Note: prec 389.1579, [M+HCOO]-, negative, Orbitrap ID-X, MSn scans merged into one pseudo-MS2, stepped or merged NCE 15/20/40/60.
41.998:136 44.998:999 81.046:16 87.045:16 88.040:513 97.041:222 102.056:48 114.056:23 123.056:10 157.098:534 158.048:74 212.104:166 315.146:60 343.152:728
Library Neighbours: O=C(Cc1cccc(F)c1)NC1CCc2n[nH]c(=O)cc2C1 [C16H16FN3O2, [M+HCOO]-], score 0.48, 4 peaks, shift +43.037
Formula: C16H20N6O3
Fragments: 343.152 C16H19N6O3-, 157.098 C7H13N2O2-, 102.056 C4H8NO2-, 88.040 C3H6NO2-, 41.998 CNO-
Diagnostic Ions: 41.998 = cyanate
Smiles: COCC(=O)N1CCN(C(=O)Cn2nnnc2-c2ccccc2)CC1
